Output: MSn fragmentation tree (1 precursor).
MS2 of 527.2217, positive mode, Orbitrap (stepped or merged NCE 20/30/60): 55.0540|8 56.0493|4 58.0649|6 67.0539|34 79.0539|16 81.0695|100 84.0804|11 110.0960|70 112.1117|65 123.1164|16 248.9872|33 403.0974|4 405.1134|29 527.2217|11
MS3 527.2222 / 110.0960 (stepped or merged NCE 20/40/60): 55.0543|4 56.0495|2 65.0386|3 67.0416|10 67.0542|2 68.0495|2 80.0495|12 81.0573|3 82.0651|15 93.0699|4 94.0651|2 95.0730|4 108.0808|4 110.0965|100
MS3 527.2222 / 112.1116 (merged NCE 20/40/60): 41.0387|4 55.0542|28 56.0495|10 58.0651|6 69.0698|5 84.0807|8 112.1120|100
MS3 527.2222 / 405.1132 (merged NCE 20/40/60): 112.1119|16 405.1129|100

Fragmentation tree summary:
C30H37Cl2N2O2+, minus C23H25Cl2NO2 gives C7H12N+
C30H37Cl2N2O2+, minus C23H23Cl2NO2 gives C7H14N+
C30H37Cl2N2O2+, minus C9H14 gives C21H23Cl2N2O2+
Question: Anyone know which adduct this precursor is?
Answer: [M]+
Question: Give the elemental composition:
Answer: C30H37Cl2N2O2+
Question: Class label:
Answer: Organoheterocyclic compounds > Benzopyrans > 1-benzopyrans
Question: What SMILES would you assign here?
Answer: CC[N+]1(CC2=CCCCCCC2)CCC(NC(=O)C2c3cc(Cl)ccc3Oc3ccc(Cl)cc32)CC1
